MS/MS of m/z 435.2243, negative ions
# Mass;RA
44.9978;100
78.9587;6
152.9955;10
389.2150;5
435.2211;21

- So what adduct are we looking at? [M+HCOO]-
- Possible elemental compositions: C16H34F3N2O3P (+0.5 ppm), C10H28F2N10O4 (-0.5 ppm), C19H34O8 (+1.9 ppm), C13H27F5N8 (-4.6 ppm); 25 CHNOPSFCl formulas within 5 ppm
- Which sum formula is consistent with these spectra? C19H34O8
- What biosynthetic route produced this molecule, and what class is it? Terpenoids > Apocarotenoids
- Structure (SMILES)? CC(C=CC1(O)C(C)CC(O)CC1(C)C)OC1OC(CO)C(O)C(O)C1O
- So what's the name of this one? (3S,5R,6S,7E,9x)-7-Megastigmene-3,6,9-triol 9-glucoside
- Occurs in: Sedum sarmentosum, Alangium premnifolium, Breynia vitis-idaea, Breynia officinalis, among others
- Instrument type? Orbitrap ID-X
- CE: stepped or merged NCE 15/20/30/60
